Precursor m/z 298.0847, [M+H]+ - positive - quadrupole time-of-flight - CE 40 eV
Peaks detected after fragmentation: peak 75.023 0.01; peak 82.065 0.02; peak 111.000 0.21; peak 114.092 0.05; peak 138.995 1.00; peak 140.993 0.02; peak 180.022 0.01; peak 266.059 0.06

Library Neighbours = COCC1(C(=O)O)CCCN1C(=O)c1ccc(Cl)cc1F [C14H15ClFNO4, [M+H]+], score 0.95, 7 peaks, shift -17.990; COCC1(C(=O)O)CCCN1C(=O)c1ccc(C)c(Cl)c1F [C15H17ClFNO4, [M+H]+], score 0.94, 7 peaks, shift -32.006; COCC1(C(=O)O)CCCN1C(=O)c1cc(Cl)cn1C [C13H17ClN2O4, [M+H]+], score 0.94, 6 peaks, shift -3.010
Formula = C14H16ClNO4
Neutral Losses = CH4O (methanol) to 266.059
Smiles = COCC1(C(=O)O)CCCN1C(=O)c1ccccc1Cl
Name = 1-(2-chlorobenzoyl)-2-(methoxymethyl)pyrrolidine-2-carboxylic acid
